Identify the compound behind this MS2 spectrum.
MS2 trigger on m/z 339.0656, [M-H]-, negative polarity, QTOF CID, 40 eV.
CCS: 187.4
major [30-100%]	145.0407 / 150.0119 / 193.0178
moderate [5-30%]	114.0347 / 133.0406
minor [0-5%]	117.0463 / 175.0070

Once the [M-H]- adduct is accounted for, M = 339.0656 + 1.0073 = 340.0729 Da.
Of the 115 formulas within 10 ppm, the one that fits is C17H13ClN4O2 (+0.5 ppm, RDBE 13).
Diagnostic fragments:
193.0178 C9H6ClN2O-, loss of C8H6N2O
150.0119 C8H5ClN-, loss of C9H7N3O2
145.0407 C8H5N2O-, loss of C9H7ClN2O
133.0406 C7H5N2O-, loss of C10H7ClN2O
114.0347 C8H4N-, loss of C9H8ClN3O2
Product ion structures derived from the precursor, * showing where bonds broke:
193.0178 *NC(=O)c1cc2ccc(Cl)cc2[nH]1
150.0119 *c1cc2ccc(Cl)cc2[nH]1
145.0407 *Cc1ccc2[nH]c(=O)[nH]c2c1
133.0406 *c1ccc2[nH]c(=O)[nH]c2c1
Candidate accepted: O=C(NCc1ccc2[nH]c(=O)[nH]c2c1)c1cc2ccc(Cl)cc2[nH]1, C17H13ClN4O2.
